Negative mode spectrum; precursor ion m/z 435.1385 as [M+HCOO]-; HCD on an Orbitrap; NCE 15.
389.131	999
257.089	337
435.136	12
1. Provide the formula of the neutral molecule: C15H18N8O5
2. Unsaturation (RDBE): 11
3. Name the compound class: Nucleosides, nucleotides, and analogues > Purine nucleosides
4. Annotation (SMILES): CNC(=O)c1cnn(-c2nc(N)c3ncn(C4OC(CO)C(O)C4O)c3n2)c1
5. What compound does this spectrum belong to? Regadenoson
